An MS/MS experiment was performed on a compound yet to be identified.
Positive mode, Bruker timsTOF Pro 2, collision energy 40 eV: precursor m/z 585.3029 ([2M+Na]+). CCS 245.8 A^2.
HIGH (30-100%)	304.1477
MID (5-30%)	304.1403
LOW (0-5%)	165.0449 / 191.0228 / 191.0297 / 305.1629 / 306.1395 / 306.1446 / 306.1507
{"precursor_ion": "C28H46N6NaO2S2+", "formula": "C14H23N3OS", "rdbe": "5", "smiles": "CCCC1(CNC(=O)NCCc2ncc(C)s2)CC1"}
